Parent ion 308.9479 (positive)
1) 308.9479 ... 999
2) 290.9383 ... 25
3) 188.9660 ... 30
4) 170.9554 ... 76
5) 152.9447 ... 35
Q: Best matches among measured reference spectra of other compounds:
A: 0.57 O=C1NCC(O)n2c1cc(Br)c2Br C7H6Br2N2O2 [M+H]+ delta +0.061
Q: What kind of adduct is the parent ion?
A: [M+H]+
Q: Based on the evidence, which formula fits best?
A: C9H4BrF3N2O2
Q: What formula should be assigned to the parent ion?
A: C9H5BrF3N2O2+
Q: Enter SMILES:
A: O=C(O)c1cn2cc(Br)cc(C(F)(F)F)c2n1
Q: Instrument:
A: Orbitrap ID-X
Q: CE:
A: NCE 30%
